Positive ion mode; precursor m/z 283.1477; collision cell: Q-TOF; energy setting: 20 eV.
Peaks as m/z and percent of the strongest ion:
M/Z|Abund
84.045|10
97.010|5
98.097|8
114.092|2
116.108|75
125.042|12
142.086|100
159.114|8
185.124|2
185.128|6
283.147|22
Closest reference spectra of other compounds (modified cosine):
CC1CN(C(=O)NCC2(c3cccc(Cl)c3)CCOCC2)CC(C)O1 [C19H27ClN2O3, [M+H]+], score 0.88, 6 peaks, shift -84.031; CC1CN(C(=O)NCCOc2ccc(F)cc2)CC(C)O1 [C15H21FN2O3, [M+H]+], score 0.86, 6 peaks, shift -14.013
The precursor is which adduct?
[M+H]+
Exact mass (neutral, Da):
282.1402
Formulas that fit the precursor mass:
C14H22N2O2S (+0.8 ppm), C14H19F5 (-1.0 ppm), C7H19FN8OS (+6.3 ppm), C16H20F2O2 (-9.6 ppm); 23 CHNOPSFCl formulas within 10 ppm
From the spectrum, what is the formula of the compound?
C14H22N2O2S
IHD?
5
Proposed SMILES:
CC(Cc1ccsc1)NC(=O)N1CC(C)OC(C)C1
